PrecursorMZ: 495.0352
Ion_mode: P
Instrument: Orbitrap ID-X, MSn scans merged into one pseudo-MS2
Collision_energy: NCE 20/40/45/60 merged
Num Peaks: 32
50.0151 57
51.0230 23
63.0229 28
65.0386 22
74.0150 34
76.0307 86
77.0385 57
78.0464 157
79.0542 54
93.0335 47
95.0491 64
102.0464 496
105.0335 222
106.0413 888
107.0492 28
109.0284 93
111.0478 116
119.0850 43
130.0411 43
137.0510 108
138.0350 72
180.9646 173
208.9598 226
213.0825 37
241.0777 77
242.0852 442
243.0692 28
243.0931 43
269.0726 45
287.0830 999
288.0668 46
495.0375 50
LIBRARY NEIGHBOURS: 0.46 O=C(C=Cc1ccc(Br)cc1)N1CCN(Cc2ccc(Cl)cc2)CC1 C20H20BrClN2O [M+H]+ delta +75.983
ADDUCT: [M+H]+
NEUTRAL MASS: 494.0277
FORMULA: C24H16BrFN2O4
DIAGNOSTIC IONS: 77.0385 = phenyl
GROUPS: carboxylic acid; amide; benzene ring; aryl fluoride; aryl bromide
SMILES: c12cc(CC(=O)O)ccc1oc(-c1ccc(NC(=O)C=Cc3ccc(Br)cc3)c(F)c1)n2
